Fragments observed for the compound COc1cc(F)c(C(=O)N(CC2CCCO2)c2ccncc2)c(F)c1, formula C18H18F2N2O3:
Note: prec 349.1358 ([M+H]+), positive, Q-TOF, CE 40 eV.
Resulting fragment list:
67.054:30[C5H7+] 85.065:100[C5H9O+] 161.108:5[C10H13N2+] 170.042:20[C8H6F2NO+] 171.026:73[C8H5F2O2+] 215.082:15
CCS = 179.3
